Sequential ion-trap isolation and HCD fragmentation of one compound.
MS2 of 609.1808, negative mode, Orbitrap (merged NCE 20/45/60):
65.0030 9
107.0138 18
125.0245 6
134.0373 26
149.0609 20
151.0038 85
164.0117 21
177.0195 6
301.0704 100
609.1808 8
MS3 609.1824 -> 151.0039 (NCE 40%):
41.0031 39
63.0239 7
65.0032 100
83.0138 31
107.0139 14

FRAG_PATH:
C28H33O15- -(C21H30O11)-> C7H3O4-
{"adduct": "[M-H]-", "formula": "C28H34O15", "smiles": "c1(C2CC(=O)c3c(O)cc(OC4OC(CO)C(O)C(O)C4OC4OC(C)C(O)C(O)C4O)cc3O2)ccc(O)c(OC)c1"}
